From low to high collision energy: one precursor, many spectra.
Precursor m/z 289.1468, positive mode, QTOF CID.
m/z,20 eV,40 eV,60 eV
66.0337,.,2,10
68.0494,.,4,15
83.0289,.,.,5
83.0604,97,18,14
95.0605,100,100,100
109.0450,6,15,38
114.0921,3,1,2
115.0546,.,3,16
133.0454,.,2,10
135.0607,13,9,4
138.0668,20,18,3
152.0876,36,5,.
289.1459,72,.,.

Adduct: [M+H]+
Fragments: 152.0876 C9H11FN+; 138.0668 C6H8N3O+; 135.0607 C9H8F+; 115.0546 C9H7+; 109.0450 C7H6F+; 95.0605 C5H7N2+; 83.0604 C4H7N2+; 68.0494 C4H6N+
Formula: C15H17FN4O
Smiles: Cc1n[nH]cc1CNC(=O)NC1CC1c1cccc(F)c1
